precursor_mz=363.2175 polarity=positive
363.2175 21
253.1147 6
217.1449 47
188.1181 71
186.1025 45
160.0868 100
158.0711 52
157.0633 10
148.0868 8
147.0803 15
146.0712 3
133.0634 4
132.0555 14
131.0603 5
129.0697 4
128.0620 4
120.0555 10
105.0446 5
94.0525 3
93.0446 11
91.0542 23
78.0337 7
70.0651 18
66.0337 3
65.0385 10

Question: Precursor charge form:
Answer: [M+H]+
Question: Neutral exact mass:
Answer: 362.2107
Question: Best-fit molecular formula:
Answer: C22H26N4O
Question: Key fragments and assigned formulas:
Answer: 188.1181 C11H14N3+, 160.0868 C9H10N3+, 158.0711 C9H8N3+
Question: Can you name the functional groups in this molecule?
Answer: amide; benzene ring; pyridine; pyrrolidine; imidazole
Question: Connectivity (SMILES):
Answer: CCn1c(C2CCN(C(=O)CCCc3ccccc3)C2)nc2cccnc21
Question: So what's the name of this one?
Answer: 1-(3-{3-ETHYL-3H-IMIDAZO[4,5-B]PYRIDIN-2-YL}PYRROLIDIN-1-YL)-4-PHENYLBUTAN-1-ONE
Question: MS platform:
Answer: Orbitrap ID-X, MSn scans merged into one pseudo-MS2
Question: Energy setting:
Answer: merged NCE 20/40/45/60
